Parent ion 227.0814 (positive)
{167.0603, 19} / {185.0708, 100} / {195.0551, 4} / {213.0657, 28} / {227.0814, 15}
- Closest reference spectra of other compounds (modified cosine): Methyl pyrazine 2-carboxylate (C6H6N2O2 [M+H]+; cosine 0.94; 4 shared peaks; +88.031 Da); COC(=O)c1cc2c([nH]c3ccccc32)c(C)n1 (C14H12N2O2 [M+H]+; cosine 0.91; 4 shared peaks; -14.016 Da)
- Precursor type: [M+H]+
- Molecule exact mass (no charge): 226.0742
- Empirical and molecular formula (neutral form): C13H10N2O2
- Main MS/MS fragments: 213.0657 C12H9N2O2+; 195.0551 C12H7N2O+; 185.0708 C11H9N2O+; 167.0603 C11H7N2+
- Any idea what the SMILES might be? COC(=O)c1nccc2c1[nH]c1ccccc12
- What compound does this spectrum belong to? Methyl 9H-pyrido(3,4-b)indole-1-carboxylate
- Best-documented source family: Simaroubaceae
- Which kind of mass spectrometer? Orbitrap ID-X
- Which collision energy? NCE 30%
